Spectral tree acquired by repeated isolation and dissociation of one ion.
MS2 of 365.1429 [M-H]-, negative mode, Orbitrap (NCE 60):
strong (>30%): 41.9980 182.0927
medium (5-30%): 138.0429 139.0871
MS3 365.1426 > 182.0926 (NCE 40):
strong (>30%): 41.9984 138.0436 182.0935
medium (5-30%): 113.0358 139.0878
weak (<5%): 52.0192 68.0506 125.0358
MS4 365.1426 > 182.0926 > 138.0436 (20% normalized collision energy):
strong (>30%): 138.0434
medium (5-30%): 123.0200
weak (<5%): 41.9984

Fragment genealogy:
C17H19F2N4O3- -(C9H7F2NO)-> C8H12N3O2- -(C2H6N)-> C6H6N2O2-
Which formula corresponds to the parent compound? C17H20F2N4O3. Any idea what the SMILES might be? CC(NC(=O)N1CCC2(CC1)NC(=O)N(C)C2=O)c1cccc(F)c1F.
